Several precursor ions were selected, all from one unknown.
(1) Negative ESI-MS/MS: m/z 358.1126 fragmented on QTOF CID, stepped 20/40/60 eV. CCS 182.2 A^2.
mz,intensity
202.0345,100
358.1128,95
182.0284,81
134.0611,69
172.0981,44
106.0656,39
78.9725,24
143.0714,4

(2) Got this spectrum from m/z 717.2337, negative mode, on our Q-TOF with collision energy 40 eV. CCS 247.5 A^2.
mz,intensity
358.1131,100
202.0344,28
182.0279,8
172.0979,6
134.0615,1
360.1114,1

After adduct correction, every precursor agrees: 359.1199 from 358.1126 as [M-H]-, 359.1205 from 717.2337 as [2M-H]-.
FORMULA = C16H22FNO5S
FRAGMENTS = from the [2M-H]- precursor, 358.1131 C16H21FNO5S-, 202.0344 C8H9FNO2S-, 182.0279 C8H8NO2S-, 172.0979 C8H14NO3-
SMILES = Cc1ccc(CS(=O)(=O)NCC(C(=O)O)C2CCOCC2)c(F)c1
